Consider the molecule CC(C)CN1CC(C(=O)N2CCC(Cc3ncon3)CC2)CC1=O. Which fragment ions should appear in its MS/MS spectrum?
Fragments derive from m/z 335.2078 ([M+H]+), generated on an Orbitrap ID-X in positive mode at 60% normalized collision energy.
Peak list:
(41.0385 5) C3H5+, (44.0493 10) C2H6N+, (57.0697 79) C4H9+, (81.0696 3) C6H9+
(82.0648 4) C5H8N+, (84.0441 6) C4H6NO+, (86.0961 100) C5H12N+, (96.0803 3) C6H10N+
(123.0914 5) C7H11N2+, (168.1129 10) C8H14N3O+, (222.1239 5) C11H16N3O2+, (250.1187 4) C12H16N3O3+
